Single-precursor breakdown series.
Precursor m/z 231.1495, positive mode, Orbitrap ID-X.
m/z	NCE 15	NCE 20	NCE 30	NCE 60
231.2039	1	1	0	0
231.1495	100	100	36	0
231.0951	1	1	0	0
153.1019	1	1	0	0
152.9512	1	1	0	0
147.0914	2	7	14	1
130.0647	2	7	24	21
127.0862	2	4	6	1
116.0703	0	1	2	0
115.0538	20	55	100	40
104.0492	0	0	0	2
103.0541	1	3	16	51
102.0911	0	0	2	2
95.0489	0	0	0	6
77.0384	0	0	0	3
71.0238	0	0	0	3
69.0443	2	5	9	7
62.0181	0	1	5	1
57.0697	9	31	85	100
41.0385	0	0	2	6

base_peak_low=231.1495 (C14H19N2O+); base_peak_high=57.0697 (C4H9+)
adduct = [M+H]+
fragments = 147.0914 C9H11N2+; 130.0647 C9H8N+; 115.0538 C9H7+; 103.0541 C8H7+; 57.0697 C4H9+
formula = C14H18N2O
smiles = CC(C)(C)C(=O)N1N=CCC1c1ccccc1
